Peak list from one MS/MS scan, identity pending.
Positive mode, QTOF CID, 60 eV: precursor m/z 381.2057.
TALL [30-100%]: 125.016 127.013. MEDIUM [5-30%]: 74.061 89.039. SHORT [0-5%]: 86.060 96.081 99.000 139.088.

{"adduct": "[M+H]+", "formula": "C19H29ClN4O2", "smiles": "CNC(=O)CCN(C)C(=O)NCC1CCN(Cc2ccccc2Cl)CC1"}
